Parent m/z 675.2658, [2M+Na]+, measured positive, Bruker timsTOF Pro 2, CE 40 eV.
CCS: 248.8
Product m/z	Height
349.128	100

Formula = C17H18N4O3
Precursor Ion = C34H36N8NaO6+
Fragments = 349.128 C17H18N4NaO3+
